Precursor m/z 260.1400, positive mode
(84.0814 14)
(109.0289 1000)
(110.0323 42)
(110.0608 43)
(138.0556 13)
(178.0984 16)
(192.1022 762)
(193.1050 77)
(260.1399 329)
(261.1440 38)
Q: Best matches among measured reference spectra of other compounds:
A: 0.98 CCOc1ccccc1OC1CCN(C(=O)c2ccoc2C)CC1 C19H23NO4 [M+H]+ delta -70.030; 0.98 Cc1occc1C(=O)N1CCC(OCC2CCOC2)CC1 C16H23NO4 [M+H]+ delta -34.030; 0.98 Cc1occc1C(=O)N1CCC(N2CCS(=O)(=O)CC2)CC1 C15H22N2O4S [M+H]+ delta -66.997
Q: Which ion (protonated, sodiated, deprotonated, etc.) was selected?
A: [M+H]+
Q: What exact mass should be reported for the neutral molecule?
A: 259.1321
Q: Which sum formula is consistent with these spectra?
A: C14H17N3O2
Q: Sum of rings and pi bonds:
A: 8
Q: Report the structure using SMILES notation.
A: n1(C2CCN(C(=O)c3coc(C)c3)CC2)cccn1
Q: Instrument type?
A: Bruker timsTOF Pro 2
Q: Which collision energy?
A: 20 eV
